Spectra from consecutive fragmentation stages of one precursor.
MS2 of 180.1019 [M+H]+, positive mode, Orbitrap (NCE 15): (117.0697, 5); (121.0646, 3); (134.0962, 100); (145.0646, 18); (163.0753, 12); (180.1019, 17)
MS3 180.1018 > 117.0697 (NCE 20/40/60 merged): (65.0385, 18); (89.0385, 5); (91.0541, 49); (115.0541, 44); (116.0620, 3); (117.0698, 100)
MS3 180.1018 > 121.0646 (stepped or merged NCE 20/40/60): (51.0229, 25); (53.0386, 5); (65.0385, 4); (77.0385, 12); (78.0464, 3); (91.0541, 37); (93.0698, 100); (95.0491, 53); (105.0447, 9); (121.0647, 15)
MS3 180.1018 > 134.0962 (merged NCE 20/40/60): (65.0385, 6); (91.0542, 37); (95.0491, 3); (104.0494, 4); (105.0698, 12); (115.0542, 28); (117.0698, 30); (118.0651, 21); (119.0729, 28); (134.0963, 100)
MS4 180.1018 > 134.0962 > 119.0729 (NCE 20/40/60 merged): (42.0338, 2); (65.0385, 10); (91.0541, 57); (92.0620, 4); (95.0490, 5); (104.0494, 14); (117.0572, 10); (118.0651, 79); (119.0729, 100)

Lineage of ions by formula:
C10H14NO2+ -(CH5NO2)-> C9H9+
C10H14NO2+ -(C2H5NO)-> C8H9O+
C10H14NO2+ -(CH2O2)-> C9H12N+ -(CH3)-> C8H9N+
Question: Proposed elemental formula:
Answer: C10H13NO2
Question: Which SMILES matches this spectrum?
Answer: Cc1ccccc1CC(N)C(=O)O
